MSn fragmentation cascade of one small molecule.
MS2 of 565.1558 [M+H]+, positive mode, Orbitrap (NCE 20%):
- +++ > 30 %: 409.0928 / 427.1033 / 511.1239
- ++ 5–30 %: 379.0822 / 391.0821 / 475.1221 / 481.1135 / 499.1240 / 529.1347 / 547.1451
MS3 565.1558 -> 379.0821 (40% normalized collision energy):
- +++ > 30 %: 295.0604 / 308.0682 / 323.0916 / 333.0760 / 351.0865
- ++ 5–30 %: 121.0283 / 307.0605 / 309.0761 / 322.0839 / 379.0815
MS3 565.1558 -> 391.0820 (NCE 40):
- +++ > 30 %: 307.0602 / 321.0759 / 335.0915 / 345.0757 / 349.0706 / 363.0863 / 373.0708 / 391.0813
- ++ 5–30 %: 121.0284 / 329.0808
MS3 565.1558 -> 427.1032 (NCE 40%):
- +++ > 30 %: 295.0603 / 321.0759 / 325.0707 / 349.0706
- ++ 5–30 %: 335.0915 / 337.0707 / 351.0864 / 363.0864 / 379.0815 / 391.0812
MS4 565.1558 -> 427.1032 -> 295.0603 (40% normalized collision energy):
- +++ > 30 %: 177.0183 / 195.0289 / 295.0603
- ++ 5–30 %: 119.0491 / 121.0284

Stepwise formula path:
C26H29O14+ -(C5H14O7)-> C21H15O7+
C26H29O14+ -(C4H14O7)-> C22H15O7+
C26H29O14+ -(C4H10O5)-> C22H19O9+ -(C5H8O4)-> C17H11O5+
Question: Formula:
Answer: C26H28O14
Question: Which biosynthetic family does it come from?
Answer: Shikimates and Phenylpropanoids / Flavonoids
Question: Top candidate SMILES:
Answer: O=c1cc(-c2ccc(O)cc2)oc2c(C3OCC(O)C(O)C3O)c(O)c(C3OC(CO)C(O)C(O)C3O)c(O)c12
Question: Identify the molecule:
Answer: Schaftoside
Question: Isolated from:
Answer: Passiflora incarnata, Vitex polygama, Vitex lucens, Viola philippica and 39 more
